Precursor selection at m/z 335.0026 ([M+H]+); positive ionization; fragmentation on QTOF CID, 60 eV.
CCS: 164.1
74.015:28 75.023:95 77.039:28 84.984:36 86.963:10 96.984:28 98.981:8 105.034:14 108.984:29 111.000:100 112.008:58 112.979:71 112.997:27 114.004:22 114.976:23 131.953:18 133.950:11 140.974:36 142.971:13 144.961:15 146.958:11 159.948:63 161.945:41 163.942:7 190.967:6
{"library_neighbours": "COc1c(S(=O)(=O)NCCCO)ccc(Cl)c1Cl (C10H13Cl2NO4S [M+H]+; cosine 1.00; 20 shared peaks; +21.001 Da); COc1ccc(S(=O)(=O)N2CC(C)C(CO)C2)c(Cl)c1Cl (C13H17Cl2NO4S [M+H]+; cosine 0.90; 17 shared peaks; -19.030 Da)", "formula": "C12H12Cl2N2O3S", "precursor_ion": "C12H13Cl2N2O3S+", "smiles": "COc1c(S(=O)(=O)n2nc(C)cc2C)ccc(Cl)c1Cl"}
